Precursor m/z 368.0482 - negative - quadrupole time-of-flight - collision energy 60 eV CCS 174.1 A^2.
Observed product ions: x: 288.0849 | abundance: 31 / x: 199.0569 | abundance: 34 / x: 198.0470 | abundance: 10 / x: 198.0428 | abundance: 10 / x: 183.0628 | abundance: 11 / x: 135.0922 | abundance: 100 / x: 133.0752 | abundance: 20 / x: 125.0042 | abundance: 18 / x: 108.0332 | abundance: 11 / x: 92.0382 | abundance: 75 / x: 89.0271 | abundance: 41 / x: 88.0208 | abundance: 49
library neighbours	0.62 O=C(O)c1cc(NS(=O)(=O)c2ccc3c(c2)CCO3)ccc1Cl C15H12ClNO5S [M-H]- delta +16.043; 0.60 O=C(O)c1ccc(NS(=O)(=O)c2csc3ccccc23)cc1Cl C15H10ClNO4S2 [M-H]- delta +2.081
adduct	[M-H]-
candidate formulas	C10H19ClF2NO7P (-0.3 ppm), C15H16ClN3O4S (+1.3 ppm), C12H15Cl2F2N5O2 (-4.4 ppm), C11H17ClF4NO4P (+9.5 ppm); 153 CHNOPSFCl formulas within 10 ppm
formula	C15H16ClN3O4S
smiles	CC1CCCc2nc(S(=O)(=O)Nc3ccc(Cl)c(C(=O)O)c3)cn21
